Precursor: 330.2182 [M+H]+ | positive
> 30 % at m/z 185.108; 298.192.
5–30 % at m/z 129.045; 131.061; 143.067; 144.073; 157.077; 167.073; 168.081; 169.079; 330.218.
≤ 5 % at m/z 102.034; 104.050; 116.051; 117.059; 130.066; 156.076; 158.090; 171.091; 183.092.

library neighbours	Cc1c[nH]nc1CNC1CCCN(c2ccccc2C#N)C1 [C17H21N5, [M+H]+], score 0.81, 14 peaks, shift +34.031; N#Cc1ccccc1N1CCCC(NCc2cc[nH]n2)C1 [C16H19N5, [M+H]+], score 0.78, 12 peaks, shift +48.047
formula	C19H27N3O2
fragments	298.192 C18H24N3O+; 185.108 C12H13N2+; 168.081 C12H10N+; 157.077 C10H9N2+; 129.045 C8H5N2+
neutral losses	CH4O (methanol) to 298.192
groups	methoxy; secondary amine; aniline nitrogen; nitrile; benzene ring; piperidine
smiles	COC1(CNC2CCCN(c3ccccc3C#N)C2)CCOCC1
instrument	Bruker timsTOF Pro 2
collision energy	stepped 20/40/60 eV
ccs	178.3
